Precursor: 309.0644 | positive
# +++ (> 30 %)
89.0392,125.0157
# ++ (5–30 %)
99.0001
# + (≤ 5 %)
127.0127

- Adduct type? [M+H]+
- MolecularFormula: C14H13ClN2O4
- Major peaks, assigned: 125.0157 C7H6Cl+; 89.0392 C7H5+
- Are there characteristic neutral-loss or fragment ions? 125.0157 = chlorobenzyl
- IHD? 9
- What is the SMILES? Cc1cc(C(=O)N(CC(=O)O)Cc2ccccc2Cl)no1
- MS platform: Bruker timsTOF Pro 2
- CE: 60 eV
- CCS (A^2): 164.8
